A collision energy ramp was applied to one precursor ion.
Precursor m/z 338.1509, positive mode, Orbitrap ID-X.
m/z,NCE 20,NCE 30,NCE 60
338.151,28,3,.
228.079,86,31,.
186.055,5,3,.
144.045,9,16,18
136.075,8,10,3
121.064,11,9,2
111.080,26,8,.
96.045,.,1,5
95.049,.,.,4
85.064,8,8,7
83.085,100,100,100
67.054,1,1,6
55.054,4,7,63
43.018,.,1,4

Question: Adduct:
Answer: [M+H]+
Question: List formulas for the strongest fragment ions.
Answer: 228.079 C11H15ClNO2+; 144.045 C9H6NO+; 111.080 C7H11O+; 83.085 C6H11+; 55.054 C4H7+
Question: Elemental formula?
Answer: C18H24ClNO3
Question: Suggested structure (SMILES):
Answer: O=C(Nc1cc(Cl)ccc1OCC1CCCO1)C1CCCCC1
